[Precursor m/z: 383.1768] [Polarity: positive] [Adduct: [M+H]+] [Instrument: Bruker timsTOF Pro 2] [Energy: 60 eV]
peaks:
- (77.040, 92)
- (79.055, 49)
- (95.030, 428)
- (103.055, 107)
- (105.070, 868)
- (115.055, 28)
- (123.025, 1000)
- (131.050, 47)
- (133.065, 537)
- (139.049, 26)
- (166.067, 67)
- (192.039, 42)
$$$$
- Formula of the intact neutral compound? C22H23FN2O3
- Detected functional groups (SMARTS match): amide; benzene ring; piperazine; aryl fluoride
- Compound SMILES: O=C(CC1CCOc2ccccc21)N1CCN(C(=O)c2cccc(F)c2)CC1
